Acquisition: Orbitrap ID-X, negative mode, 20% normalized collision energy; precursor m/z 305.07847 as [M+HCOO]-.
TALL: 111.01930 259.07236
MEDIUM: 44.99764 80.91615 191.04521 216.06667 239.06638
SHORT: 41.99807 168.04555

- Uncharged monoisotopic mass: 260.0808
- Which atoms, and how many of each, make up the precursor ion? C11H14FN2O7-
- Assign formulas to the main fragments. 259.07236 C10H12FN2O5-, 239.06638 C10H11N2O5-, 111.01930 C4H3N2O2-, 41.99807 CNO-
- Formula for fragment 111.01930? C4H3N2O2-
- What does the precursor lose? CH2O2 (formic acid from the adduct) to 259.07236
- Which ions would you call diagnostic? 41.99807 = cyanate
- What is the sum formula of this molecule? C10H13FN2O5
- Ring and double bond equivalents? 5
- Molecule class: Pyrimidine 2-deoxyribonucleosides
- Functional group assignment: alcohol, pyrimidine
- SMILES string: CC1(F)C(O)C(CO)OC1n1ccc(=O)[nH]c1=O
